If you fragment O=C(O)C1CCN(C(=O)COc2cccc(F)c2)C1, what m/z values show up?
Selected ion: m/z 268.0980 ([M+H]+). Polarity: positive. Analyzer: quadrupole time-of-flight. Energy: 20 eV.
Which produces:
ABUNDANT, above 30% of base peak	128.071 / 268.099
LESS ABUNDANT, 5-30%	112.076 / 114.056 / 116.071 / 125.040 / 138.056 / 156.066 / 157.074 / 194.098 / 222.093 / 250.088
CCS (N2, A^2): 159.3
